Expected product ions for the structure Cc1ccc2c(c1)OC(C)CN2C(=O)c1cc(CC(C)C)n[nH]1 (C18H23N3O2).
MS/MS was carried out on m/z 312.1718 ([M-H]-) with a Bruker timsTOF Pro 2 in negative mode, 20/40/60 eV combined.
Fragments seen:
>30% | 121.0536 [C7H7NO-] 162.0924 [C10H12NO-] 312.1729 [C18H22N3O2-]
5-30% | 148.0406 [C8H6NO2-] 179.1185 268.1823 [C17H22N3-]
